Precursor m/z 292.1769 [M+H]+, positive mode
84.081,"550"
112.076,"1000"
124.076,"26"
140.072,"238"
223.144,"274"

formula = C14H21N5O2
fragments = 223.144 C12H19N2O2+; 140.072 C7H10NO2+; 112.076 C6H10NO+; 84.081 C5H10N+
rdbe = 7
groups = amide, lactam, pyrrolidine
smiles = O=C1CCCCN1CC(=O)N1CCCC1Cn1ccnn1
instrument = Bruker timsTOF Pro 2
collision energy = 40 eV
ccs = 159.6
